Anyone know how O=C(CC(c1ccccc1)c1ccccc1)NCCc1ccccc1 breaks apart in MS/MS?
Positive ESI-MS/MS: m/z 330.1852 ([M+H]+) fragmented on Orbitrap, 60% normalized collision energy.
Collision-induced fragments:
m/z 79.0539 intensiteit 3 C6H7+
m/z 103.0539 intensiteit 4 C8H7+
m/z 105.0695 intensiteit 63 C8H9+
m/z 130.0648 intensiteit 3 C9H8N+
m/z 148.0754 intensiteit 3 C9H10NO+
m/z 152.0617 intensiteit 18
m/z 165.0697 intensiteit 19 C13H9+
m/z 166.0775 intensiteit 8 C13H10+
m/z 167.0853 intensiteit 100 C13H11+
